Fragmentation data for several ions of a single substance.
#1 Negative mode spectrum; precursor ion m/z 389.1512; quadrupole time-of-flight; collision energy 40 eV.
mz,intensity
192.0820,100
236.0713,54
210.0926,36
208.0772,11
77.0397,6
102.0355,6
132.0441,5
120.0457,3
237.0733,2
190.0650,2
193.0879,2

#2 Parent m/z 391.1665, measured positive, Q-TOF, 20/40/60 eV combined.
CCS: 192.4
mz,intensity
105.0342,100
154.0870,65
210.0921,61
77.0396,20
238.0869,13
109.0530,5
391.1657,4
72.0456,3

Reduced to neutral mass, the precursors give 390.1585 from 389.1512 as [M-H]-, 390.1592 from 391.1665 as [M+H]+.
Formula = C23H22N2O4
Fragments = from the [M-H]- precursor, 236.0713 C15H10NO2-; 210.0926 C14H12NO-; 208.0772 C14H10NO-; 192.0820 C14H10N-; 77.0397 C6H5-
Smiles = O=C(NC(C(=O)N1CCOC(c2ccco2)C1)c1ccccc1)c1ccccc1
